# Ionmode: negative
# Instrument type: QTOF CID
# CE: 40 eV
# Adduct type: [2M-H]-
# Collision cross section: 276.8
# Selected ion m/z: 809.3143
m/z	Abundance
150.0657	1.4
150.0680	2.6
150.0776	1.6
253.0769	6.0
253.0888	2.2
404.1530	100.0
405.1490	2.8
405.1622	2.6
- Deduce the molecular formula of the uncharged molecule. C22H20FN5O2
- Please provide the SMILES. Fc1ccc(Oc2ccc(NC(=O)CCCCc3c[nH]nn3)c3cnccc23)cc1
